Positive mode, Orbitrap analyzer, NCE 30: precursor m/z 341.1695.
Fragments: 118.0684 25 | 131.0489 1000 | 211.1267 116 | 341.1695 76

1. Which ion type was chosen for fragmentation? [M+H]+
2. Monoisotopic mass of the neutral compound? 340.1609
3. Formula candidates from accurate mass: C19H29ClOS (-1.6 ppm), C16H24N2O6 (-3.6 ppm), C14H23F3N2O4 (+3.6 ppm), C20H24N2OS (+3.8 ppm); 24 CHNOPSFCl formulas within 5 ppm
4. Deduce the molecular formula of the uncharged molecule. C20H24N2OS
5. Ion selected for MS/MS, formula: C20H25N2OS+
6. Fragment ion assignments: 211.1267 C11H19N2S+, 131.0489 C9H7O+
7. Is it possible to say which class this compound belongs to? Cinnamic acids and derivatives / Cinnamic acid amides
8. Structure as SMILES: CN(C)CCCSc1ccccc1NC(=O)C=Cc1ccccc1
9. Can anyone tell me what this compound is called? Cinanserin
